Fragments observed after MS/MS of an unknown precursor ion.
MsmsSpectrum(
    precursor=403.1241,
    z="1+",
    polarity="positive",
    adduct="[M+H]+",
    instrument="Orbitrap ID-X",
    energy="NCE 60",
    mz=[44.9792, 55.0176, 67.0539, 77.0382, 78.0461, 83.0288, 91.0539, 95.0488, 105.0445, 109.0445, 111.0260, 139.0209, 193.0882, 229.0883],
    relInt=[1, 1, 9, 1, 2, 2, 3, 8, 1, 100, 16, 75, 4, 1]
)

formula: C19H19FN4O3S
smiles: Cc1ccc(S(=O)(=O)CCC(=O)Nc2ncn(Cc3cccc(F)c3)n2)cc1
name: N-{1-[(3-fluorophenyl)methyl]-1H-1,2,4-triazol-3-yl}-3-(4-methylbenzenesulfonyl)propanamide
